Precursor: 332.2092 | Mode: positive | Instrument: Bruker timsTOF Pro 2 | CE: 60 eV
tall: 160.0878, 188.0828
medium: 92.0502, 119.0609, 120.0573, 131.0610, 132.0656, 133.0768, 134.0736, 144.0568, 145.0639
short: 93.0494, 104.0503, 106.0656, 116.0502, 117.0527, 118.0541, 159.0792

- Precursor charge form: [M+H]+
- Neutral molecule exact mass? 331.2008
- Precursor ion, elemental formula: C17H26N5O2+
- Key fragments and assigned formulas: 188.0828 C10H10N3O+; 160.0878 C9H10N3+; 133.0768 C8H9N2+; 119.0609 C7H7N2+; 92.0502 C6H6N+
- m/z 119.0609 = C7H7N2+
- Which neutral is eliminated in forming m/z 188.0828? C7H16N2O
- Best-fit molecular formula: C17H25N5O2
- Anyone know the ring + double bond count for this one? 8
- Does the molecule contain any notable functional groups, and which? amide; tertiary amine; pyridine; morpholine; pyrazole
- SMILES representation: n1(C)nc(C)c2cc(C(=O)NCC(C)N3CCOCC3)c(C)nc21
